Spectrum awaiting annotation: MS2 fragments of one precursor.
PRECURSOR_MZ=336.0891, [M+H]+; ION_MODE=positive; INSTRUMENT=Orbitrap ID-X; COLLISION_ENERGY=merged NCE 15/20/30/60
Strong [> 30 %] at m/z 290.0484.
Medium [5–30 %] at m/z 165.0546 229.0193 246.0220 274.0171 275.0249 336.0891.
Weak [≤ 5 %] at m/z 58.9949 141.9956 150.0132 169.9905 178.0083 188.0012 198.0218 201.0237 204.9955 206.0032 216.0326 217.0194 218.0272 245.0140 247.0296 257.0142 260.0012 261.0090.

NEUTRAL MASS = 335.0827
PRECURSOR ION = C16H18NO5S+
FRAGMENTS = 290.0484 C14H12NO4S+; 275.0249 C13H9NO4S+; 274.0171 C13H8NO4S+; 246.0220 C12H8NO3S+; 229.0193 C12H7NO2S+
NEUTRAL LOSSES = C2H6O (ethanol) to 290.0484
FORMULA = C16H17NO5S
RDBE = 9
GROUPS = ester; ketone; methoxy; benzene ring; thiazole
SMILES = CCOC(=O)c1nc(C)sc1C(=O)c1ccc(OC)c(OC)c1
